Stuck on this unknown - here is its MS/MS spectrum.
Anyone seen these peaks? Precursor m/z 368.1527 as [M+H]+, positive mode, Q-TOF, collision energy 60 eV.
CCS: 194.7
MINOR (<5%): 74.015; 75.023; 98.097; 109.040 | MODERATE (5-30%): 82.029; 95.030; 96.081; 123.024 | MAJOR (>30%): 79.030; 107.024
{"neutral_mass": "367.1445", "fragments": "107.024 C5H3N2O+, 96.081 C6H10N+, 95.030 C6H4F+, 82.029 C4H4NO+, 79.030 C4H3N2+, 75.023 C6H3+", "formula": "C19H18FN5O2", "groups": "amide, benzene ring, pyrimidine, aryl fluoride", "smiles": "O=C(c1cncnc1)N1CCCCCC1c1noc(-c2ccc(F)cc2)n1", "name": "2-[5-(4-fluorophenyl)-1,2,4-oxadiazol-3-yl]-1-(pyrimidine-5-carbonyl)azepane"}
